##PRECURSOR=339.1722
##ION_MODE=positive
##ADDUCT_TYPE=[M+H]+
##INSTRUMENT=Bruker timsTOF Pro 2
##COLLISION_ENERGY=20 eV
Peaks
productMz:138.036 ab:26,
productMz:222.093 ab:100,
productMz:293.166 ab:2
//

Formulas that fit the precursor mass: C18H19FN6 (-1.8 ppm), C17H23FN2O4 (+2.2 ppm), C7H22ClF3N10 (-6.0 ppm); 45 CHNOPSFCl formulas within 10 ppm
Provide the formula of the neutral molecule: C17H23FN2O4
Annotated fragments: 222.093 C12H13FNO2+; 138.036 C7H5FNO+
In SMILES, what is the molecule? CC(C)CC(=O)Nc1ccc(C(=O)NC(C(=O)O)C(C)C)cc1F
